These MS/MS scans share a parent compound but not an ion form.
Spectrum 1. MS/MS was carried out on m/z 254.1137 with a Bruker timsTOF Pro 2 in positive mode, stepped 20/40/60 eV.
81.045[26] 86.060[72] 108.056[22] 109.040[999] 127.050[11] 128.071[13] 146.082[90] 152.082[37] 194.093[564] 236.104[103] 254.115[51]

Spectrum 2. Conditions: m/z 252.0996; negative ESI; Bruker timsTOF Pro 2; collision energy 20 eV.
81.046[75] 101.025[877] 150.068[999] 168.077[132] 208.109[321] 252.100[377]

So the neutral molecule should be 253.1064 from 254.1137 as [M+H]+; 253.1069 from 252.0996 as [M-H]-.
Formula	C11H15N3O4
Fragments	from the [M-H]- precursor, 208.109 C10H14N3O2-, 168.077 C7H10N3O2-, 150.068 C7H8N3O-, 101.025 C4H5O3-, 81.046 C4H5N2-
Smiles	C(C(=O)O)C1COCCN1C(=O)c1[nH]ncc1C
